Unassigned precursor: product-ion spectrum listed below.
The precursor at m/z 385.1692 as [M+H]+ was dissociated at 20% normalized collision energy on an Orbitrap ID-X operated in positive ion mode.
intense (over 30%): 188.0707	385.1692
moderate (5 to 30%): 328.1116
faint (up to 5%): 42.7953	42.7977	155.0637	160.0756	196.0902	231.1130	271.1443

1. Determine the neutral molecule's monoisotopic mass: 384.1620
2. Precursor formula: C20H25N4O2S+
3. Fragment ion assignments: 328.1116 C17H18N3O2S+; 188.0707 C11H10NO2+
4. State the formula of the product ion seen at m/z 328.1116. C17H18N3O2S+
5. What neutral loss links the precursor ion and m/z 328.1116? C3H7N
6. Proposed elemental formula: C20H24N4O2S
7. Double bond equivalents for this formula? 11
8. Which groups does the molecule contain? amide; benzene ring; piperazine; thiazole
9. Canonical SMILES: Cc1csc(N2CCN(C(=O)c3ccc(C(=O)NC4CC4)cc3)CC2C)n1
